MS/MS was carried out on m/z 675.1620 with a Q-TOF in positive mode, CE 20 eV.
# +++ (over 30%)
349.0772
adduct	[2M+Na]+
neutral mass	326.0878
formula	C15H13F3N2O3
precursor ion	C30H26F6N4NaO6+
